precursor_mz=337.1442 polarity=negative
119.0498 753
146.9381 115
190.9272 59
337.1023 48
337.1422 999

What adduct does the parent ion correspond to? [M-H]-
Neutral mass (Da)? 338.1518
Top-ranked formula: C21H22O4
Classification: Flavonoids / Flavans
Putative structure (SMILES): COc1cc2c(cc1CC=C(C)C)C(=O)CC(c1ccc(O)cc1)O2
Compound: Bavachinin
Family-level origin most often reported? Fabaceae
Instrument: Orbitrap ID-X
CE: NCE 20
